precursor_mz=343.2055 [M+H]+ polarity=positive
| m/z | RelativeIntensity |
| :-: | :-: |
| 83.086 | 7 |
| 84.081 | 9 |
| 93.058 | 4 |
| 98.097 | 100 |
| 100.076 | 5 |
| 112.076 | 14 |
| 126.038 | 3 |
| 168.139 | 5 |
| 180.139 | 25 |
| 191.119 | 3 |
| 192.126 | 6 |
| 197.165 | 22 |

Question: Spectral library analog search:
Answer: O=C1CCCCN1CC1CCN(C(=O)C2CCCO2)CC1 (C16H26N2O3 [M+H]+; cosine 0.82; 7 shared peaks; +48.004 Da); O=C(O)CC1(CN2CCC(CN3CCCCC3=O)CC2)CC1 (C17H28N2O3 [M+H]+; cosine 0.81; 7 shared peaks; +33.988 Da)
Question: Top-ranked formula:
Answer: C17H30N2O3S
Question: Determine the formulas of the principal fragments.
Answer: 197.165 C11H21N2O+; 180.139 C11H18NO+; 98.097 C6H12N+
Question: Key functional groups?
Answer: lactam; sulfonamide; piperidine
Question: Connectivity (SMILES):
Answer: CC1CC(CS(=O)(=O)N2CCC(CN3CCCCC3=O)CC2)C1
Question: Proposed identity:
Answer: 1-({1-[(3-methylcyclobutyl)methanesulfonyl]piperidin-4-yl}methyl)piperidin-2-one
Question: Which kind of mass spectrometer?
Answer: Bruker timsTOF Pro 2
Question: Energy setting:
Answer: 40 eV
Question: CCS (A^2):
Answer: 181.3
